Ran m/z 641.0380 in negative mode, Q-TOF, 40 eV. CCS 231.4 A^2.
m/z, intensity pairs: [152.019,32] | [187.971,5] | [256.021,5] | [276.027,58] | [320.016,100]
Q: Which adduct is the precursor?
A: [2M-H]-
Q: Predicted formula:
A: C12H13ClFNO4S
Q: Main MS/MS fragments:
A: 276.027 C11H12ClFNO2S-; 256.021 C11H11ClNO2S-; 152.019 C4H7FNO2S-
Q: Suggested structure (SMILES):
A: Cc1c(Cl)cc(C(=O)O)cc1S(=O)(=O)N1CCC(F)C1
